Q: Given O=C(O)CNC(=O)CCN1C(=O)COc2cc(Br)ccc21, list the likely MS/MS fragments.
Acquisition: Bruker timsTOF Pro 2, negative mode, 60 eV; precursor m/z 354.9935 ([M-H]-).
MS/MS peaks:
Big peaks, 30-100% | 78.9187 [Br-] / 197.9569 [C7H5BrNO-]
Mid-size peaks, 5-30% | 128.0361 [C5H6NO3-] / 225.9497 [C8H5BrNO2-]
CCS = 175.4
